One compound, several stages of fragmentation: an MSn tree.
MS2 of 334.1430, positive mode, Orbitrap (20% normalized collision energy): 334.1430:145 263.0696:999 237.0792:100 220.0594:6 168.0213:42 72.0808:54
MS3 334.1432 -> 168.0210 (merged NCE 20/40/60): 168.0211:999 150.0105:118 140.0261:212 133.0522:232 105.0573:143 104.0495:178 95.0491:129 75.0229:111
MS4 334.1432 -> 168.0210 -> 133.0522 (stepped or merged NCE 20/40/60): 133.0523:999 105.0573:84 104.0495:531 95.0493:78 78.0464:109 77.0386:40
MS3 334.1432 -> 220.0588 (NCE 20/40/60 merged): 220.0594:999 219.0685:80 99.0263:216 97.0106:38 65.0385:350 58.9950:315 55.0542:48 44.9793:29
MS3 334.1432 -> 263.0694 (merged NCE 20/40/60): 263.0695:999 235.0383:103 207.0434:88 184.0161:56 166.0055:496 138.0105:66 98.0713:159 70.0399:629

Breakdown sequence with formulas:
C16H21ClN5O+ -(C8H14N4)-> C8H7ClNO+ -(Cl)-> C8H7NO+
C16H21ClN5O+ -(C4H9N)-> C12H12ClN4O+
1. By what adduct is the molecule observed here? [M+H]+
2. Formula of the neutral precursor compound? C16H20ClN5O
3. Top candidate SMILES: CCn1ncnc1CNc1ccc(Cl)cc1C(=O)N1CCCC1
